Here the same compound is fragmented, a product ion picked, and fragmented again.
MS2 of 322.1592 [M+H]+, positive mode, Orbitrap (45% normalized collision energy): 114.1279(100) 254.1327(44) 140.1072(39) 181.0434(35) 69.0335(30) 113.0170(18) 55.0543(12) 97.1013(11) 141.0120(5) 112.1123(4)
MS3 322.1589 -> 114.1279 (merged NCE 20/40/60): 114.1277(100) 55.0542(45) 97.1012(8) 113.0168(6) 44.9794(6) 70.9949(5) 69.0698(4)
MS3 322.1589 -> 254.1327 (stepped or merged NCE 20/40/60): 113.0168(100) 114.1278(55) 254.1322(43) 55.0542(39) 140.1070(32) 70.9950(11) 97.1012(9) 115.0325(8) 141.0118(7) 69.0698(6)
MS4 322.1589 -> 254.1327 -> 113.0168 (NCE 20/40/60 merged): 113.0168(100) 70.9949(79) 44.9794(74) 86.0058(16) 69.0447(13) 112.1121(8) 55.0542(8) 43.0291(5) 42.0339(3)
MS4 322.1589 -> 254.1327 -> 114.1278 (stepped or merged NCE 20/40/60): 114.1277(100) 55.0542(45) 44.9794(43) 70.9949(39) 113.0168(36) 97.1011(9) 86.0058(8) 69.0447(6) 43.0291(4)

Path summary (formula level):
C16H24N3O2S+ -(C9H8N2O2S)-> C7H16N+
C16H24N3O2S+ -(C4H4O)-> C12H20N3OS+ -(C8H15NO)-> C4H5N2S+
C16H24N3O2S+ -(C4H4O)-> C12H20N3OS+ -(C5H4N2OS)-> C7H16N+
formula	C16H23N3O2S
smiles	CCC1CCCCN1C(=O)Cc1csc(NC(=O)C2CC2)n1
